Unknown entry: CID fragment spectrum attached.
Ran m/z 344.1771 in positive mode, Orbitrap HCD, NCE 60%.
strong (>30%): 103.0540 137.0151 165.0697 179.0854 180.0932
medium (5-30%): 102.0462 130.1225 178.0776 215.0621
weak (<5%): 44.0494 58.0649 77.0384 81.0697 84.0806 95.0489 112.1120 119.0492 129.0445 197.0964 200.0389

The [M+H]+ assignment implies a neutral mass of 344.1771 - 1.0073 = 343.1698 Da.
Taking C21H26ClNO from the 22 candidates at 5 ppm (-1.4 ppm error, RDBE 9).
Key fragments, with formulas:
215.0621 C14H12Cl+, loss of C7H15NO
180.0932 C14H12+, loss of C7H15ClNO
179.0854 C14H11+, loss of C7H16ClNO
178.0776 C14H10+, loss of C7H17ClNO
165.0697 C13H9+, loss of C8H18ClNO
137.0151 C8H6Cl+, loss of C13H21NO
130.1225 C7H16NO+, loss of C14H11Cl
103.0540 C8H7+, loss of C13H20ClNO
102.0462 C8H6+, loss of C13H21ClNO
Assign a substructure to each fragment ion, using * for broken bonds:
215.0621 *C(C)(c1ccccc1)c1ccc(Cl)cc1
180.0932 *c1ccc(C(*)(C)c2ccccc2)cc1
179.0854 *c1ccc(C(*)(C)c2ccccc2)cc1
178.0776 *c1ccc(C(*)(C)c2ccccc2)cc1
Spectrum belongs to clemastine (C21H26ClNO); structure given as CN1CCCC1CCOC(C)(c1ccccc1)c1ccc(Cl)cc1.
Likely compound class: Benzenoids > Benzene and substituted derivatives > Diphenylmethanes
